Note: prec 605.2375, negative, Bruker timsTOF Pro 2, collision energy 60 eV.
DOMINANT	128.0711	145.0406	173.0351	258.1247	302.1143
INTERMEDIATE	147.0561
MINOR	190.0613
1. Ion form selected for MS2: [2M-H]-
2. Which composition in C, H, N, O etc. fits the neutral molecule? C15H17N3O4
3. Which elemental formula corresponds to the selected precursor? C30H33N6O8-
4. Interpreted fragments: 302.1143 C15H16N3O4-; 258.1247 C14H16N3O2-; 173.0351 C9H5N2O2-; 145.0406 C8H5N2O-; 128.0711 C6H10NO2-
5. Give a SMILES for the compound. O=C(O)C1CCCN(C(=O)Cn2c(=O)[nH]c3ccccc32)C1
6. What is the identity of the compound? 1-[2-(2-oxo-2,3-dihydro-1H-1,3-benzodiazol-1-yl)acetyl]piperidine-3-carboxylic acid
